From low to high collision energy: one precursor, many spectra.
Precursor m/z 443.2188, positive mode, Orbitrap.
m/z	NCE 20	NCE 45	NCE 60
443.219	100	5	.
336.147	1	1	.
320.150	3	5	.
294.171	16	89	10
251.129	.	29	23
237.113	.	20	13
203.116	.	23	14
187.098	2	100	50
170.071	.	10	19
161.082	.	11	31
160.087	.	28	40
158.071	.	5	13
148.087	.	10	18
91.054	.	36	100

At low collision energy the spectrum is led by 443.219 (C25H27N6O2+); at high energy, 91.054 (C7H7+) takes over.
Ionized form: [M+H]+. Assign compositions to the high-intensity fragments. 294.171 C17H20N5+, 251.129 C15H15N4+, 237.113 C14H13N4+, 203.116 C10H13N5+, 187.098 C10H11N4+, 170.071 C10H8N3+, 161.082 C8H9N4+, 160.087 C9H10N3+. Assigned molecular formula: C25H26N6O2. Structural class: Benzenoids / Benzene and substituted derivatives. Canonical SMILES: COc1ccc(NC(=O)N2CCC3(C2)Nc2cccnc2N=C3NCc2ccccc2)cc1.
